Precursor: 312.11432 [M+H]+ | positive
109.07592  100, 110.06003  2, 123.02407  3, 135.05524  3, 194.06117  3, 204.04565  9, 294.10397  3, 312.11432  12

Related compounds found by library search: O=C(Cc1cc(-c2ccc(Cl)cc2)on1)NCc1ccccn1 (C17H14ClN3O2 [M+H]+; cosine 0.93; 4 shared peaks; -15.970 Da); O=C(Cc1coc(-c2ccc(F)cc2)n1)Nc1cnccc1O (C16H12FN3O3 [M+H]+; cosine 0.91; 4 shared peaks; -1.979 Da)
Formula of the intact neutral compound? C17H14FN3O2
Formula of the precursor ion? C17H15FN3O2+
Proposed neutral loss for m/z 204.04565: C6H8N2
Equivalents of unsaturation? 12
Deduced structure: Cc1cccnc1NC(=O)Cc1cc(-c2ccccc2F)on1
Instrument: Orbitrap ID-X
Energy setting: NCE 30
